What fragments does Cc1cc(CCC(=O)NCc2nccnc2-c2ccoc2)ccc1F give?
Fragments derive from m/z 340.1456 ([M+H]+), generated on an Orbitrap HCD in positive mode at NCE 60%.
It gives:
104.0492	81
115.0541	31	C9H7+
117.0697	45	C9H9+
123.0602	520	C8H8F+
131.0602	900	C8H7N2+
137.0760	179	C9H10F+
157.0395	31	C9H5N2O+
159.0552	999	C9H7N2O+
